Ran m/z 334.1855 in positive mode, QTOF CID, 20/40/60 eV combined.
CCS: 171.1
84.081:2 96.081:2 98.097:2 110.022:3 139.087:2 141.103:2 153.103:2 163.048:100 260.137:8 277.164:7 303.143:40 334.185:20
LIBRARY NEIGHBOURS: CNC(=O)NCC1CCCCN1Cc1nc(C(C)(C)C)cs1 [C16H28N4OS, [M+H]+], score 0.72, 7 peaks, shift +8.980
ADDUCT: [M+H]+
CANDIDATE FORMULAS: C16H26ClF2N3 (-0.3 ppm), C15H27NO7 (-1.6 ppm), C14H22F3N5O (+1.7 ppm); 24 CHNOPSFCl formulas within 10 ppm
FORMULA: C14H22F3N5O
FRAGMENTS: 303.143 C13H18F3N4O+; 260.137 C12H17F3N3+; 163.048 C6H6F3N2+
SMILES: CNC(=O)NCC1CCCCN1Cc1cc(C(F)(F)F)nn1C
